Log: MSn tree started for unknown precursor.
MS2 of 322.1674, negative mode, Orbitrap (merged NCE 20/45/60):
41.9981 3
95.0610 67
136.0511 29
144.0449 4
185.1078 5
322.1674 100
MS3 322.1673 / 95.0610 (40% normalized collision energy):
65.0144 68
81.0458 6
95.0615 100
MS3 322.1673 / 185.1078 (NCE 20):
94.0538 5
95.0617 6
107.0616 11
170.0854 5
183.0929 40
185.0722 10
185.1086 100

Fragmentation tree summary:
C18H20N5O-, minus C13H13N3O gives C5H7N2-
C18H20N5O-, minus C6H7N3O gives C12H13N2-
PRECURSOR_TYPE: [M-H]-
Which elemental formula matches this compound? C18H21N5O
Inferred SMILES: Cc1cc(C)n(Cc2cccc(C(=O)Nc3c(C)n[nH]c3C)c2)n1
